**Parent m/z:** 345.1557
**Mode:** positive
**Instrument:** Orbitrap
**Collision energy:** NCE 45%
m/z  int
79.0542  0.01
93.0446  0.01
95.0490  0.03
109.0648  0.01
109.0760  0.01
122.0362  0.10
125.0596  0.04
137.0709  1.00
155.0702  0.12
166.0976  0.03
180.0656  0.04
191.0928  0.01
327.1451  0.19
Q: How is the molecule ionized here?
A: [M+H]+
Q: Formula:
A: C17H20N4O4
Q: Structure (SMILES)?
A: COc1cc(NC(=O)c2cc(N3CCOCC3)ncn2)cc(OC)c1
